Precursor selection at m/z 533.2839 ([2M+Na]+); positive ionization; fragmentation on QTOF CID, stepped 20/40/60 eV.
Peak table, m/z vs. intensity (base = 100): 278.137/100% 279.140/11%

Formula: C13H21NO4
